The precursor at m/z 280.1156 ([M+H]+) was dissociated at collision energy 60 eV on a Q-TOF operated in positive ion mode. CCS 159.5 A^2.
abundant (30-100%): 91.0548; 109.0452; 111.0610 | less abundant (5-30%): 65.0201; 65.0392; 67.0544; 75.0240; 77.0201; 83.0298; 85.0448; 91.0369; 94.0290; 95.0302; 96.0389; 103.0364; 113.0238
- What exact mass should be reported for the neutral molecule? 279.1082
- Which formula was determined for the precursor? C12H17F3NO3+
- Interpreted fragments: 109.0452 C7H6F+, 103.0364 C5H5F2+, 77.0201 C3H3F2+
- Give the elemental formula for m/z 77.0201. C3H3F2+
- Predicted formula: C12H16F3NO3
- Rings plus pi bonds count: 4
- Canonical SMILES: O=C(O)C1CC1C(=O)NC(C1CCCC1)C(F)(F)F
